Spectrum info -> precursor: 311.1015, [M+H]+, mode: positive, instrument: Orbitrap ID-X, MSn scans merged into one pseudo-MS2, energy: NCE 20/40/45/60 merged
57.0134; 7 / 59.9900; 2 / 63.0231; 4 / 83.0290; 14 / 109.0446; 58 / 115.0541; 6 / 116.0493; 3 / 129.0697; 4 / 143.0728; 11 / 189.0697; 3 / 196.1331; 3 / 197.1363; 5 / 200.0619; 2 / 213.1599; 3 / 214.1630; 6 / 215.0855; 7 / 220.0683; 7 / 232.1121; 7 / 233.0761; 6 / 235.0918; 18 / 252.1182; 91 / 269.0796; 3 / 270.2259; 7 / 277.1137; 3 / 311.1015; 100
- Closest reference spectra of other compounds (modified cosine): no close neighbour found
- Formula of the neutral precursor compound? C18H15FN2S
- Which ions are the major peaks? 252.1182 C17H15FN+, 235.0918 C17H12F+, 220.0683 C16H9F+, 143.0728 C10H9N+, 109.0446 C7H6F+
- Which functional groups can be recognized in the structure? benzene ring; aryl fluoride
- Title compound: 4-(4-fluorophenyl)-3,4,5,6-tetrahydrobenzo[h]quinazoline-2(1H)-thione
- Deduced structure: Fc1ccc(C2NC(=S)NC3=C2CCc2ccccc23)cc1
